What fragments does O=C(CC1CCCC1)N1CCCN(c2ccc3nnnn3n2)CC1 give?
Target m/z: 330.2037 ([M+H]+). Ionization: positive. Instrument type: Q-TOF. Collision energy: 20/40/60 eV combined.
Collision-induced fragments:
82.065 16 C5H8N+
83.086 40 C6H11+
84.083 14 C5H10N+
109.076 10 C6H9N2+
111.081 8 C7H11O+
121.077 25 C7H9N2+
164.119 76
180.139 24 C11H18NO+
274.192 26
330.204 100 C16H24N7O+
